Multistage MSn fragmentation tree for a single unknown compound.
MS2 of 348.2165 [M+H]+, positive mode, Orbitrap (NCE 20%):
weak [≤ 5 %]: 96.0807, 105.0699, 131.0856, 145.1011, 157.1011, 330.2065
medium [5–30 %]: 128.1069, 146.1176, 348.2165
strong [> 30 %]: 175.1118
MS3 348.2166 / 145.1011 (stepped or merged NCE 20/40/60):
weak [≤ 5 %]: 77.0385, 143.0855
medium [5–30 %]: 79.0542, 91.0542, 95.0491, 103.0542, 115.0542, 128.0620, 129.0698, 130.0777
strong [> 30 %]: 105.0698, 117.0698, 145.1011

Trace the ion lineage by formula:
C20H30NO4+, minus C9H17NO4 gives C11H13+
1. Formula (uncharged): C20H29NO4
2. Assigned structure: C(=O)(N1CCC(O)(COC)CC1)C1(c2ccc(C)cc2)CCOCC1
